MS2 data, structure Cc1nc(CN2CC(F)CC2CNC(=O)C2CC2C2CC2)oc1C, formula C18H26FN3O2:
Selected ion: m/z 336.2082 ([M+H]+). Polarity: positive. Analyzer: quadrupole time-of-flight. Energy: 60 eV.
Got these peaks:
strong (>30%): 79.054 81.070 102.072 110.060
medium (5-30%): 69.034 82.065 94.065 114.072
CCS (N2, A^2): 183.1
